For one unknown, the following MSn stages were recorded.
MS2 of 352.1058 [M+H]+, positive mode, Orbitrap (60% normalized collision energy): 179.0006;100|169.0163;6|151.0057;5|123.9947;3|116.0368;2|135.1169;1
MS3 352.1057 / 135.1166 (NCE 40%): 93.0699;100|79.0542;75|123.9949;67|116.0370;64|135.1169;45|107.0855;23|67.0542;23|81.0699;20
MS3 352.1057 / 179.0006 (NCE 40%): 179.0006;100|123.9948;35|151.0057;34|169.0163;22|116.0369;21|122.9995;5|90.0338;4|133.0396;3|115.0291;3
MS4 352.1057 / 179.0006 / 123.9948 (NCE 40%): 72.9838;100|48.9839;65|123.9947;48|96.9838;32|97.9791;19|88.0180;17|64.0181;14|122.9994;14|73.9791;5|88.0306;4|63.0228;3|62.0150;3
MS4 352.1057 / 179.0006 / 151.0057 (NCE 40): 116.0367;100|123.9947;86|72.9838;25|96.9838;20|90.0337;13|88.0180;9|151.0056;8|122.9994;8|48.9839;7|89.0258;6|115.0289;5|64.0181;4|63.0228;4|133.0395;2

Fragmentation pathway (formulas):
C16H19ClN3O4+, minus C8H15NO3 gives C8H4ClN2O+, minus C2HNO gives C6H3ClN+
C16H19ClN3O4+, minus C8H15NO3 gives C8H4ClN2O+, minus CO gives C7H4ClN2+
FORMULA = C16H18ClN3O4
SMILES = O=C(O)CCN(CC1CCCO1)C(=O)c1cnn2cccc(Cl)c12
